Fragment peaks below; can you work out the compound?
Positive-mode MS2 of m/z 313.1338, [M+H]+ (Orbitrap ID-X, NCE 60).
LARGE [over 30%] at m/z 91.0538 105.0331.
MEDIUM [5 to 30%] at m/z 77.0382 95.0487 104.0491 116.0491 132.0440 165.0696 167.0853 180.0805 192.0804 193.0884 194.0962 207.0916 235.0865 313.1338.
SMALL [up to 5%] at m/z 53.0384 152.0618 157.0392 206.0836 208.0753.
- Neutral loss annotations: C6H6 (benzene) to 235.0865
- Formula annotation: C21H16N2O
- Translate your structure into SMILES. c1(-n2c(-c3ccccc3)cn(-c3ccccc3)c2=O)ccccc1
